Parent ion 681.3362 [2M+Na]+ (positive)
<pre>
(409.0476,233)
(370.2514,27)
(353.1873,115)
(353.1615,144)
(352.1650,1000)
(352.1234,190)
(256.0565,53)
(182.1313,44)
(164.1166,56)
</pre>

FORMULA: C18H23N3O3
SMILES: Cc1ccc(O)c(NC(=O)C2CCOC2c2cnn(C(C)C)c2)c1
INSTRUMENT: Bruker timsTOF Pro 2
COLLISION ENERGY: 40 eV
CCS: 257.4
